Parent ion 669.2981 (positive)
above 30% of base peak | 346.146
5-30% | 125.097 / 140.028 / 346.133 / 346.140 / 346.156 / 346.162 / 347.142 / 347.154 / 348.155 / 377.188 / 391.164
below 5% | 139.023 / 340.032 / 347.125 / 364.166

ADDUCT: [2M+Na]+
FORMULA: C17H25NO3S
SMILES: CCOC1CC(O)C12CCN(C(=O)c1cc(C)sc1C)CC2
INSTRUMENT: Bruker timsTOF Pro 2
COLLISION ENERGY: 60 eV
CCS: 274.1
